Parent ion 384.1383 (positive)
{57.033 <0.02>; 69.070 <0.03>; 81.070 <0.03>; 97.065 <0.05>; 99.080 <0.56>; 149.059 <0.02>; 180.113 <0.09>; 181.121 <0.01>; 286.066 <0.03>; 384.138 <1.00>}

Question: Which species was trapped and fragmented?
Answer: [M+H]+
Question: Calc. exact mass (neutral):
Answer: 383.1315
Question: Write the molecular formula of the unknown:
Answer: C17H22FN3O4S
Question: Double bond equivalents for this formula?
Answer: 8
Question: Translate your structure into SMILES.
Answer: CCOc1ccc(S(=O)(=O)Nc2cnn(CC3CCOCC3)c2)cc1F
Question: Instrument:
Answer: Orbitrap ID-X
Question: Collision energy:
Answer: 20% (normalized)
